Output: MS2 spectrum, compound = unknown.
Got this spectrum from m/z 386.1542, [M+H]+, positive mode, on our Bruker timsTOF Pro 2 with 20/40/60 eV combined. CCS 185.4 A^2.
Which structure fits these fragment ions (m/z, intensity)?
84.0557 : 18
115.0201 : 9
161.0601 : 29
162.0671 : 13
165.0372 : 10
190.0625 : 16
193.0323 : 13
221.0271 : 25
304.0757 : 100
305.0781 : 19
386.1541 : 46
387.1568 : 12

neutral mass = 385.1460
precursor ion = C20H24N3O3S+
fragments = 304.0757 C14H14N3O3S+, 221.0271 C11H9O3S+, 193.0323 C10H9O2S+, 165.0372 C9H9OS+, 161.0601 C10H9O2+, 84.0557 C3H6N3+
formula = C20H23N3O3S
groups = phenol; thioether; benzene ring
smiles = Cc1c(O)ccc2c(CSc3nnc(C)n3C3CCCCC3)cc(=O)oc12
